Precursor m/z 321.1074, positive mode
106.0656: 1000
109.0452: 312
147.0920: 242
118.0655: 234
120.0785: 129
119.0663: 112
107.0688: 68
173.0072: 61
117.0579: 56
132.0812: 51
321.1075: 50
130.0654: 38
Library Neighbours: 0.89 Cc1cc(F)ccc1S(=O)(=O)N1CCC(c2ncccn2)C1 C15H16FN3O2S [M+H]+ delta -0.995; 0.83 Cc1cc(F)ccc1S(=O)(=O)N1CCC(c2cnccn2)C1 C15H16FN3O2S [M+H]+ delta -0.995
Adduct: [M+H]+
Formula: C16H17FN2O2S
Smiles: c1cccc(C2CCN(S(=O)(=O)c3ccc(F)cc3C)C2)n1
Instrument: Bruker timsTOF Pro 2
Collision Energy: 40 eV
Ccs: 168.4
